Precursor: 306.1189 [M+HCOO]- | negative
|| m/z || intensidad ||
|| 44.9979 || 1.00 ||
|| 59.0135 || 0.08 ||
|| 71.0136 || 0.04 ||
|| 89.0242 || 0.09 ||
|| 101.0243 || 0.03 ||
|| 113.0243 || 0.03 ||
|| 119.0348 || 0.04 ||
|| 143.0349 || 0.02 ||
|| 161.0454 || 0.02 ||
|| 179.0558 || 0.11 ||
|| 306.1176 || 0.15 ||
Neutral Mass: 261.1212
Formula: C11H19NO6
Fragments: 179.0558 C6H11O6-, 89.0242 C3H5O3-, 44.9979 CHO2-
Diagnostic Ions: 113.0243 = hexuronic-acid or hexose ring fragment, 59.0135 = acetate or sugar cross-ring ion
Groups: alcohol; nitrile; glycoside
Smiles: CC(C#N)C(C)OC1OC(CO)C(O)C(O)C1O
Instrument: Orbitrap ID-X
Collision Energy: merged NCE 15/20/60
